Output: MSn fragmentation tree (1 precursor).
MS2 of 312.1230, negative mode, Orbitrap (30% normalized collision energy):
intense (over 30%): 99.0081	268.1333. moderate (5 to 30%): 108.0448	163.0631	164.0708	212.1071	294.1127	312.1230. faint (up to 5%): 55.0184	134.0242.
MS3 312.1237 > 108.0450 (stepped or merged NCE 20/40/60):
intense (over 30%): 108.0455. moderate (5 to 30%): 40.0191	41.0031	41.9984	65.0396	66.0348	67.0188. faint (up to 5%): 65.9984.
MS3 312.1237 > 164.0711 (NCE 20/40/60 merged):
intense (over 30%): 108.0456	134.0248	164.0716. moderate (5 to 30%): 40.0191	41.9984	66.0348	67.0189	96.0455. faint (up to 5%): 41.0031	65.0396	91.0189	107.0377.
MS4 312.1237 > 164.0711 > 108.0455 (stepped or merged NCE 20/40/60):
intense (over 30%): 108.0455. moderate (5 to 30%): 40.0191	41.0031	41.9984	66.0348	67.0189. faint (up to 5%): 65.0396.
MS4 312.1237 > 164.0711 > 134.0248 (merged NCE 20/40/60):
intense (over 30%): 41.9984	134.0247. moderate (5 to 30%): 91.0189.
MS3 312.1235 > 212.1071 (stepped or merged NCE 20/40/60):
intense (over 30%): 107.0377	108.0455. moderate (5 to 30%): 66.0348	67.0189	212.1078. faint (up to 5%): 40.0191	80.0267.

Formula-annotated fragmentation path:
C18H18NO4- -(C12H12O3)-> C6H6NO-
C18H18NO4- -(C9H8O2)-> C9H10NO2- -(C3H4O)-> C6H6NO-
C18H18NO4- -(C9H8O2)-> C9H10NO2- -(C2H6)-> C7H4NO2-
C18H18NO4- -(C4H4O3)-> C14H14NO-
1. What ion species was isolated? [M-H]-
2. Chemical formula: C18H19NO4
3. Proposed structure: O=C(O)CCC(=O)Nc1cccc(OCCc2ccccc2)c1
4. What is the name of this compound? 4-oxo-4-[3-(2-phenylethoxy)anilino]butanoic acid
